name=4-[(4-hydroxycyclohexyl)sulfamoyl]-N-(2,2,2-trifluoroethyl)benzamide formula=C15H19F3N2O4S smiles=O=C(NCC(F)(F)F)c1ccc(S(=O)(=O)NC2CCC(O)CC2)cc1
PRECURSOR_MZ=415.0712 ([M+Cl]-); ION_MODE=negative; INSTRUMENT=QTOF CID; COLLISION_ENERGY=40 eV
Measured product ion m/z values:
- major (>30%): 315.1332,379.0958 [C15H18F3N2O4S-]
- moderate (5-30%): 217.0584,243.0746,254.0843,275.1205,297.1225,339.0814 [C15H16FN2O4S-],339.0904
- minor (<5%): 124.0038,295.1258,297.1180,359.0883 [C15H17F2N2O4S-]
CCS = 182.8
